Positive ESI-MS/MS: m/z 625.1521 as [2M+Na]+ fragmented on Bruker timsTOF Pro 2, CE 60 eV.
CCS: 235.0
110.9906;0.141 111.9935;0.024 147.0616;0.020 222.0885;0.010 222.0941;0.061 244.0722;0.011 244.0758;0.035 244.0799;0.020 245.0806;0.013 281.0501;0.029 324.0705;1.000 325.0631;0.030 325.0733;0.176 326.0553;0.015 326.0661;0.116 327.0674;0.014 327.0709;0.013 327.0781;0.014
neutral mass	301.0806
formula	C13H19NO3S2
precursor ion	C26H38N2NaO6S4+
smiles	CN(C(=O)c1ccsc1)C1CCCCC1S(C)(=O)=O
name	N-(2-methanesulfonylcyclohexyl)-N-methylthiophene-3-carboxamide
